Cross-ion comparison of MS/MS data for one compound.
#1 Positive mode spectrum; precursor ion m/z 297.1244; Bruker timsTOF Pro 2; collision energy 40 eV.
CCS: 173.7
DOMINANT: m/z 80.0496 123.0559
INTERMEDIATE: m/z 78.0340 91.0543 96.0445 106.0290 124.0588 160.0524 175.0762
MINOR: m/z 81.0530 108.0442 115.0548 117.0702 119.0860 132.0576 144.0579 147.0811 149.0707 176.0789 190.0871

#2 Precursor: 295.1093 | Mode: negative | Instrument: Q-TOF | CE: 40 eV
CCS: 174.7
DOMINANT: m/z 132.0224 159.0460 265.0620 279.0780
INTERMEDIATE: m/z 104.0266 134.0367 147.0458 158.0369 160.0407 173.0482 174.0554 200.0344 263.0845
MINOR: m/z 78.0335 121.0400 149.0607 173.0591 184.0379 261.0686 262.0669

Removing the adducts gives 296.1171 from 297.1244 as [M+H]+, 296.1166 from 295.1093 as [M-H]-.
Formula: C17H16N2O3
Fragments: from the [M+H]+ precursor, 175.0762 C11H11O2+, 160.0524 C10H8O2+, 123.0559 C6H7N2O+, 80.0496 C5H6N+, 78.0340 C5H4N+
Smiles: COc1cccc2cc(C(C)NC(=O)c3cccnc3)oc12
